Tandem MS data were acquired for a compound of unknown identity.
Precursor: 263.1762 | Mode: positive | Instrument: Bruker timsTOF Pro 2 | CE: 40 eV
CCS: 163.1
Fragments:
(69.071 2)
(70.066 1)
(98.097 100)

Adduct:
[M+H]+
Molecular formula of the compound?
C15H22N2O2
Propose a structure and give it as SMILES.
CC1CCN(CC(=O)N2CCCc3occc3C2)C1
